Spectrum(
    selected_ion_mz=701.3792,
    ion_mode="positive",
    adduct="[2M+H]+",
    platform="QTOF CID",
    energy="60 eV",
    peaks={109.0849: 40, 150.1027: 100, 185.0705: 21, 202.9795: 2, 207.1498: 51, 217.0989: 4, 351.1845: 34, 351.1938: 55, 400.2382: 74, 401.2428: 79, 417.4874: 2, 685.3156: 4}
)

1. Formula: C19H22N6O
2. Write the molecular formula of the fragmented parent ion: C38H45N12O2+
3. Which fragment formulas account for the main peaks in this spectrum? 351.1938 C19H23N6O+, 185.0705 C11H9N2O+, 150.1027 C8H12N3+
4. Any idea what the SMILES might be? Cn1cncc1C1CN(C(=O)c2cc(Cc3ccccc3)n[nH]2)CC1N
5. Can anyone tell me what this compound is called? rac-(3R,4S)-1-(3-benzyl-1H-pyrazole-5-carbonyl)-4-(1-methyl-1H-imidazol-5-yl)pyrrolidin-3-amine
